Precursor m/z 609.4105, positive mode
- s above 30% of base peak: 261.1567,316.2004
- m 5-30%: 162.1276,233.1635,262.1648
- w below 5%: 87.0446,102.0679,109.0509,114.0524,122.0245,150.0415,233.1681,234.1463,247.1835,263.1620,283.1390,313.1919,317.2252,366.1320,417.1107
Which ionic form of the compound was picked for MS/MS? [2M+Na]+
Neutral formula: C16H27N3O2
What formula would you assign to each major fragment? 316.2004 C16H27N3NaO2+
Which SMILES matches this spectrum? CCc1noc(C)c1NC(=O)N(C)C(C)C1CCCCC1
Chemical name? 1-(1-cyclohexylethyl)-3-(3-ethyl-5-methyl-1,2-oxazol-4-yl)-1-methylurea
MS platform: Bruker timsTOF Pro 2
Collision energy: 40 eV
Collision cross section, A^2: 249.5
